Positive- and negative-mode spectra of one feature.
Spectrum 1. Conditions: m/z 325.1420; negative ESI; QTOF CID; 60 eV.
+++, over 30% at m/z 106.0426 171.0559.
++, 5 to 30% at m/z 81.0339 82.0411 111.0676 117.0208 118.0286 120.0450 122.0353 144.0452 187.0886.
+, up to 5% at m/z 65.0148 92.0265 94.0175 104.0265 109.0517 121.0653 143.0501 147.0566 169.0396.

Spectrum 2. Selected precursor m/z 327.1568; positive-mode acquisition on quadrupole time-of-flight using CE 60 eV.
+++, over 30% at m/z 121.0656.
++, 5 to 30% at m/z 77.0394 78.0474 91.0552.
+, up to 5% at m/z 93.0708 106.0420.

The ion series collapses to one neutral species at 326.1493 from 325.1420 as [M-H]-; 326.1495 from 327.1568 as [M+H]+.
Formula: C16H18N6O2
Fragments: from the [M-H]- precursor, 187.0886 C11H11N2O-; 171.0559 C10H7N2O-; 122.0353 C5H4N3O-; 111.0676 C4H7N4-; 106.0426 C5H4N3-
Smiles: c1nnc(CN(C)C(=O)c2cnn(Cc3ccc(OC)cc3)c2)[nH]1
